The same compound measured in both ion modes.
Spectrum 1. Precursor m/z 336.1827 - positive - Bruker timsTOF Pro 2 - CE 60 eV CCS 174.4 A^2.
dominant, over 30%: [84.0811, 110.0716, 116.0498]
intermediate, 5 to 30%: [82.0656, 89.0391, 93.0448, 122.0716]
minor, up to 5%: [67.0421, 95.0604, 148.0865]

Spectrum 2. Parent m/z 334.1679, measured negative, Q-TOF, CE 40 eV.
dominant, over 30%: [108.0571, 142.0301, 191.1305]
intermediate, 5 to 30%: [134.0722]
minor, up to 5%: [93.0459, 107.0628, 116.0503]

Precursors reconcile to 335.1754 from 336.1827 as [M+H]+; 335.1752 from 334.1679 as [M-H]-.
formula	C19H21N5O
fragments	from the [M+H]+ precursor, 116.0498 C8H6N+, 110.0716 C5H8N3+, 93.0448 C5H5N2+, 89.0391 C7H5+, 84.0811 C5H10N+
smiles	C(#N)c1ccc(CC(=O)N2CCC(Nc3ccc(C)nn3)CC2)cc1
